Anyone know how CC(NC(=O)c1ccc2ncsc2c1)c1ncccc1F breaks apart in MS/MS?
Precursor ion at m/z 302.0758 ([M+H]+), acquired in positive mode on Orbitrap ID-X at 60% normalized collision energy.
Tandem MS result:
46.995(95)
62.018(220)
124.055(272)
134.006(573)
152.016(261)
162.001(1000)
162.013(362)
